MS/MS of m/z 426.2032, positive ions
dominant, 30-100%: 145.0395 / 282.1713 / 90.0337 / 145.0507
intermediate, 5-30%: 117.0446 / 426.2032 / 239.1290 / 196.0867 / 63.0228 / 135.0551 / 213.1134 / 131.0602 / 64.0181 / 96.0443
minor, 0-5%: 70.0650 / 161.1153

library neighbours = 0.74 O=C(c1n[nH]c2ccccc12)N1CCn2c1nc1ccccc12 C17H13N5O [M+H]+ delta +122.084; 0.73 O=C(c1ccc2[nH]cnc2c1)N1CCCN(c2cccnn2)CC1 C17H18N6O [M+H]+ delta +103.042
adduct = [M+H]+
neutral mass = 425.1964
formula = C24H23N7O
fragments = 282.1713 C16H20N5+; 239.1290 C14H15N4+; 196.0867 C12H10N3+; 145.0395 C8H5N2O+; 117.0446 C7H5N2+
groups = amide, benzene ring, pyridine, piperazine, imidazole, pyrimidine
smiles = O=C(c1ccc2nc[nH]c2c1)N1CCN(c2nc(-c3ccccn3)nc3c2CCC3)CC1
instrument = Orbitrap ID-X, MSn scans merged into one pseudo-MS2
collision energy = merged NCE 20/40/45/60
